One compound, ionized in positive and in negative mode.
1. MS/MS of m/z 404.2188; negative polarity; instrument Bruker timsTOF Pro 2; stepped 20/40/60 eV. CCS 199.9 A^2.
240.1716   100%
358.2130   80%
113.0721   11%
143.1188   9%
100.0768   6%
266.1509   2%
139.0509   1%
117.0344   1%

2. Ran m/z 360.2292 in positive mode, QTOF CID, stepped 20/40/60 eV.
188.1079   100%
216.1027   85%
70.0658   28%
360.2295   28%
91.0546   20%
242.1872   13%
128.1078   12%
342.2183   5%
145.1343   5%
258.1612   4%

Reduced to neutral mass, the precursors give 359.2206 from 404.2188 as [M+HCOO]-, 359.2219 from 360.2292 as [M+H]+.
Identify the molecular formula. C20H29N3O3. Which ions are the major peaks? from the [M+H]+ precursor, 242.1872 C12H24N3O2+; 216.1027 C13H14NO2+; 188.1079 C12H14NO+; 91.0546 C7H7+; 70.0658 C4H8N+. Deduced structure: CC(C)(C)C(=O)NCCNC(=O)C1CCCN1C(=O)Cc1ccccc1.
